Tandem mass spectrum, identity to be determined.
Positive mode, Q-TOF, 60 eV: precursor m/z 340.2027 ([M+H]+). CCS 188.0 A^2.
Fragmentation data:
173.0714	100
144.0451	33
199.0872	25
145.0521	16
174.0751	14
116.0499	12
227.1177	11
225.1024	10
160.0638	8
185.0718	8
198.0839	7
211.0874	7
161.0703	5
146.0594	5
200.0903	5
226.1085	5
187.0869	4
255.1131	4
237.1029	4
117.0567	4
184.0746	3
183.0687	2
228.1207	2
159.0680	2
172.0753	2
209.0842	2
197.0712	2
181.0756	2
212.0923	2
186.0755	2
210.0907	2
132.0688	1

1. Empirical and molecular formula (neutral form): C20H25N3O2
2. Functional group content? amide; phenol; aniline nitrogen; benzene ring; pyridine; piperidine
3. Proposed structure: O=C(NCC1CCC1)C1CCN(c2ccc3cccc(O)c3n2)CC1
